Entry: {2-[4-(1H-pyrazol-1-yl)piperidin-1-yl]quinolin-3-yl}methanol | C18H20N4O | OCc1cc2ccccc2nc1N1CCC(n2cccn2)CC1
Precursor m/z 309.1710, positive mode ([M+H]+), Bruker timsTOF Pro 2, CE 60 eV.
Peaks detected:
115.0545 = 702
116.0518 = 258 [C8H6N+]
128.0499 = 164 [C9H6N+]
130.0654 = 85 [C9H8N+]
140.0499 = 245 [C10H6N+]
142.0657 = 999 [C10H8N+]
154.0657 = 30 [C11H8N+]
157.0783 = 45 [C10H9N2+]
158.0840 = 110 [C10H10N2+]
167.0728 = 73 [C12H9N+]
168.0706 = 69 [C11H8N2+]
169.0765 = 148 [C11H9N2+]
171.0924 = 29 [C11H11N2+]
180.0804 = 41 [C13H10N+]
181.0769 = 244 [C12H9N2+]
183.0912 = 50 [C12H11N2+]
187.0877 = 41 [C11H11N2O+]
195.0919 = 100 [C13H11N2+]
207.0917 = 81 [C14H11N2+]
Collision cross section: 169.5
